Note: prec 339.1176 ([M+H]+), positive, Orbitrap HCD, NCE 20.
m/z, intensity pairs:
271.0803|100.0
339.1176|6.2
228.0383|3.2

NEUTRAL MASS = 338.1103
FORMULA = C14H13F3N6O
GROUPS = amide, pyridine, pyrazole, trifluoromethyl
SMILES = Cn1nc(C(F)(F)F)c2cc(C(=O)NCCn3cccn3)cnc21
